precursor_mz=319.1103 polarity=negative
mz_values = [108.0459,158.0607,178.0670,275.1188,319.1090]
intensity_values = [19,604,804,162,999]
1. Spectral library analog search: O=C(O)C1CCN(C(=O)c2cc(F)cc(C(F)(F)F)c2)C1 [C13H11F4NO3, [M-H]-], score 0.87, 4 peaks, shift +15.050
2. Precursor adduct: [M-H]-
3. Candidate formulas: C16H17FN2O4 (+1.1 ppm), C9H23ClFN4O3P (-1.4 ppm), C12H21F4O3P (+3.5 ppm), C13H17N6O2P (+7.9 ppm); 57 CHNOPSFCl formulas within 10 ppm
4. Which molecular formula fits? C16H17FN2O4
5. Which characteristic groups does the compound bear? carboxylic acid, amide, lactam, benzene ring, pyrrolidine, aryl fluoride
6. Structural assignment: O=C(O)C1CCN(C(=O)c2cc(N3CCCC3=O)ccc2F)C1
7. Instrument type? Bruker timsTOF Pro 2
8. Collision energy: stepped 20/40/60 eV
9. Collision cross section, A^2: 182.3
